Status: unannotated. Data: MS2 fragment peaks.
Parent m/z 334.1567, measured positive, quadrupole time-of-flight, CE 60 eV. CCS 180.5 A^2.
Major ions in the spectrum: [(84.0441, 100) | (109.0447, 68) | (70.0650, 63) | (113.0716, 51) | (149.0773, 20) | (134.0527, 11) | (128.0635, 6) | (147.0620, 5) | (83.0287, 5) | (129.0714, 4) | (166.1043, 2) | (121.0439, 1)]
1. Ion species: [M+H]+
2. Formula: C17H20FN3O3
3. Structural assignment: CC1(C)C(=O)NC(=O)N1CC(=O)N1CCC(c2ccc(F)cc2)C1
